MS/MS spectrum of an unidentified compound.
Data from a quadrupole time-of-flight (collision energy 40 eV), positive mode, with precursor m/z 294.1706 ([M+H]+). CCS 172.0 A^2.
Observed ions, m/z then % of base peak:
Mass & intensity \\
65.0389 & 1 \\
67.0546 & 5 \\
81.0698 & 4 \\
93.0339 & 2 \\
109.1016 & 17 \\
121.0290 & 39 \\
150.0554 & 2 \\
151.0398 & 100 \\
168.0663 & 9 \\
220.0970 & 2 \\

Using [M+H]+, the arithmetic 294.1706 - 1.0073 gives 293.1633 Da for M.
The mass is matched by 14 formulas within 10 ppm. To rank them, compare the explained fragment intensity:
C16H23NO4 +2.1 ppm, 97%
C14H25F2NOS +2.8 ppm, 74%
C11H24ClN5O2 +5.0 ppm, 74%
C10H24N5O3P +5.6 ppm, 14%
C14H20FN5O -6.4 ppm, 14%
Of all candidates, C16H23NO4 explains the product ions best (+2.1 ppm, RDBE 6).
Identify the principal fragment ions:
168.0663 C8H10NO3+, loss of C8H14O
151.0398 C8H7O3+, loss of C8H17NO
121.0290 C7H5O2+, loss of C9H19NO2
109.1016 C8H13+, loss of C8H11NO4
81.0698 C6H9+, loss of C10H15NO4
67.0546 C5H7+, loss of C11H17NO4
Substructures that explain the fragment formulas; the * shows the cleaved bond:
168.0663 *NC(=O)c1occ2c1CCOC2
151.0398 *C(=O)c1occ2c1CCOC2
121.0290 *c1occ2c1CCOC2
Taken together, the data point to N-(2,2,5,5-tetramethyloxolan-3-yl)-4H,6H,7H-furo[3,4-c]pyran-1-carboxamide (C16H23NO4; CC1(C)CC(NC(=O)c2occ3c2CCOC3)C(C)(C)O1).
